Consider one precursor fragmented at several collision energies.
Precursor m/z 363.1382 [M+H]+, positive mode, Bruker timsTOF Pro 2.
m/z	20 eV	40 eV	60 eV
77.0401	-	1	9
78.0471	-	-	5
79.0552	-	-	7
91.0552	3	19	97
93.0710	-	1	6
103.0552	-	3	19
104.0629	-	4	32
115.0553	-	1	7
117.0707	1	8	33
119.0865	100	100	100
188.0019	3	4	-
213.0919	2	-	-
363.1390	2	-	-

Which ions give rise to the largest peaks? 119.0865 C9H11+, 117.0707 C9H9+, 104.0629 C8H8+, 103.0552 C8H7+, 91.0552 C7H7+
MolecularFormula: C18H22N2O4S
Molecular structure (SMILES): c1oc(S(=O)(=O)NC)cc1C(=O)N(Cc1ccc(CC)cc1)C1CC1
